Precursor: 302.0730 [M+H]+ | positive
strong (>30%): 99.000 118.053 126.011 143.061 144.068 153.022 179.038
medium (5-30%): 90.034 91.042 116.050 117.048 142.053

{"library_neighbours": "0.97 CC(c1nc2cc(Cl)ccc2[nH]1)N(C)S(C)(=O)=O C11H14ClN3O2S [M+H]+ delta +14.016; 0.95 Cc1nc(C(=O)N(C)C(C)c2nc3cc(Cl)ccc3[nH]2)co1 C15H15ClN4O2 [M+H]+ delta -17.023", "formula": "C12H16ClN3O2S", "groups": "sulfonamide; benzene ring; imidazole; aryl chloride", "smiles": "CCS(=O)(=O)N(C)C(C)c1nc2cc(Cl)ccc2[nH]1", "name": "N-[1-(5-chloro-1H-1,3-benzodiazol-2-yl)ethyl]-N-methylethane-1-sulfonamide", "instrument": "Bruker timsTOF Pro 2", "collision_energy": "60 eV", "ccs": "166.5"}
